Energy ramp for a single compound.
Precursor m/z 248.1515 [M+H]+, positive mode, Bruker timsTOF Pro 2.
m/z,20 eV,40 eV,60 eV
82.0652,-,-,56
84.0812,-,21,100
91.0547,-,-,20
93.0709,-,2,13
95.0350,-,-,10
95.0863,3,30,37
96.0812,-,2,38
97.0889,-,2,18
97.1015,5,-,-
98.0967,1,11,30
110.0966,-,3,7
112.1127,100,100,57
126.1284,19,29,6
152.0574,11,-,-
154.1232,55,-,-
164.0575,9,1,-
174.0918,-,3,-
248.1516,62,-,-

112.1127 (C7H14N+) rules the low-energy spectrum, and 84.0812 (C5H10N+) rules the high-energy one.
What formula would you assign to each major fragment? 154.1232 C9H16NO+, 152.0574 C5H6N5O+, 126.1284 C8H16N+, 112.1127 C7H14N+, 98.0967 C6H12N+, 97.0889 C6H11N+, 96.0812 C6H10N+, 95.0863 C7H11+. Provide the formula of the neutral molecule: C12H17N5O. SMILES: CCC1CCCCN1C(=O)Cn1cnc(C#N)n1.
